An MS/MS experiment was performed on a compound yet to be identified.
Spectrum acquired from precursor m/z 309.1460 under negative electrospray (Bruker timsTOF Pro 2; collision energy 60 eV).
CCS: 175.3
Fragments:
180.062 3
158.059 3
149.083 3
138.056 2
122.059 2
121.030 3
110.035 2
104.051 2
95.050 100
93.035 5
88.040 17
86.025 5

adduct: [M-H]-
formula: C15H22N2O5
smiles: Cc1cc(C(=O)N2CCOC(CN(C)CC(=O)O)C2)oc1C
